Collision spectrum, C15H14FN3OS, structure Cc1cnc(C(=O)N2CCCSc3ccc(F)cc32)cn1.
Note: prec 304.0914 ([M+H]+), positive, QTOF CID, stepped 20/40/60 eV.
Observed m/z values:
m/z	Rel. Int.	ion
93.0453	0.89
111.0561	0.05
121.0404	0.44	C6H5N2O+
154.0132	0.02	C7H5FNS+
182.0441	0.02	C9H9FNS+
304.0916	1.00	C15H15FN3OS+
